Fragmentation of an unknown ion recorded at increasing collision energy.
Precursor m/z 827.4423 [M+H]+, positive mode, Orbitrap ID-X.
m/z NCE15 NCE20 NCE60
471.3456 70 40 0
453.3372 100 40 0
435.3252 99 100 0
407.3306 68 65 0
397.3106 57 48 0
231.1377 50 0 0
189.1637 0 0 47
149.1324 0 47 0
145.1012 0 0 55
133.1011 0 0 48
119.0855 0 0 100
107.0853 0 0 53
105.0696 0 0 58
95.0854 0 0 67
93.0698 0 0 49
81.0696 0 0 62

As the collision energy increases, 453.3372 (C30H45O3+) gives way to 119.0855 (C9H11+) as the dominant ion.
fragments	471.3456 C30H47O4+; 453.3372 C30H45O3+; 435.3252 C30H43O2+; 407.3306 C29H43O+; 397.3106 C27H41O2+; 231.1377 C15H19O2+; 189.1637 C14H21+; 149.1324 C11H17+
formula	C42H66O16
class	Terpene glycosides
smiles	CC12CCC3C(C)(CCC(OC4OC(C(=O)O)C(O)C(O)C4O)C3(CO)CO)C1CC=C1C3CC(C)(C)CCC3(C(=O)OC3OC(CO)C(O)C(O)C3O)CCC12C
